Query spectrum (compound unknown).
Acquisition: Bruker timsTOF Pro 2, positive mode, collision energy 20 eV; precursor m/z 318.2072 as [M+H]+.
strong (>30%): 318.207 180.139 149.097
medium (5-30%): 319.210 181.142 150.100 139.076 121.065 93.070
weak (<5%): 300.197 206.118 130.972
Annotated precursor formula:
C19H28NO3+
Determine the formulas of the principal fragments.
206.118 C12H16NO2+; 180.139 C11H18NO+; 149.097 C10H13O+; 139.076 C8H11O2+; 121.065 C8H9O+; 93.070 C7H9+
Ion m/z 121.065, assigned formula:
C8H9O+
What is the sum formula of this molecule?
C19H27NO3
Functional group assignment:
amide; methoxy; benzene ring
Structure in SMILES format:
COc1ccc(CC(C)N(C)C(=O)C2CC23CCOCC3)cc1
Name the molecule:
N-[1-(4-methoxyphenyl)propan-2-yl]-N-methyl-6-oxaspiro[2.5]octane-1-carboxamide
